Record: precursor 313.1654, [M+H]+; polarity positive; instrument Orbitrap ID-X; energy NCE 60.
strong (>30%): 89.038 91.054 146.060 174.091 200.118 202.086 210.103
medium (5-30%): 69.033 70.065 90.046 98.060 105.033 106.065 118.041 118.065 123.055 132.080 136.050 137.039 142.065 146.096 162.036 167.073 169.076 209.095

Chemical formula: C17H20N4O2. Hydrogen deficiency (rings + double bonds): 10. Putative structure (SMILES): Cc1[nH]nc(NC(=O)c2ccc(CN3CCCC3=O)cc2)c1C.
